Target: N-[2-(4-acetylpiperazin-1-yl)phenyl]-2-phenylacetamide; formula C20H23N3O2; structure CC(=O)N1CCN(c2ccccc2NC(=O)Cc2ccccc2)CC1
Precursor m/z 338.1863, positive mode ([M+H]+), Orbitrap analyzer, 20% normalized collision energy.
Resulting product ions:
strong (>30%): 220.144 [C12H18N3O+] 338.186 [C20H24N3O2+]
medium (5-30%): 229.121
weak (<5%): 91.054 [C7H7+] 112.076 [C6H10NO+] 202.134 [C12H16N3+] 295.144 [C18H19N2O2+] 296.176 [C18H22N3O+]
